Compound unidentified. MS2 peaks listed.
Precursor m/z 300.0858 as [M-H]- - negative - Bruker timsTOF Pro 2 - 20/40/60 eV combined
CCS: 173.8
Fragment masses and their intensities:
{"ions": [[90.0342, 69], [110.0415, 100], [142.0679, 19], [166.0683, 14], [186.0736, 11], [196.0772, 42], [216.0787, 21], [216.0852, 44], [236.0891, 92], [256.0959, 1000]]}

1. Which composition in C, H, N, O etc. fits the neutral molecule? C14H14F3NO3
2. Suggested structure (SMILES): O=C(O)c1cc(NC(=O)C2CCC(F)(F)CC2)ccc1F
3. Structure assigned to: 5-(4,4-difluorocyclohexaneamido)-2-fluorobenzoic acid
